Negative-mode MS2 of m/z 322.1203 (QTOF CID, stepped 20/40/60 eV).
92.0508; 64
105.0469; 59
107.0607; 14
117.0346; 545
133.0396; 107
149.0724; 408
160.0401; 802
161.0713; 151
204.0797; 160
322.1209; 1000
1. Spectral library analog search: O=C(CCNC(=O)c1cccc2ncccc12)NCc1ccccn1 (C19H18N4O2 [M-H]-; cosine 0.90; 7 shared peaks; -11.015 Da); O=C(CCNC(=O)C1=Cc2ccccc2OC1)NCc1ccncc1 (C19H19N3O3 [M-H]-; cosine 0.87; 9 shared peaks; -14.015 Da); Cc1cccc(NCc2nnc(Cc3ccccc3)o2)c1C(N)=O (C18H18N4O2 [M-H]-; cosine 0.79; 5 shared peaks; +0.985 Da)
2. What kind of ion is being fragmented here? [M-H]-
3. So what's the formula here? C18H17N3O3
4. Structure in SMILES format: O=C(CCNC(=O)c1coc2ccccc12)NCc1ccccn1
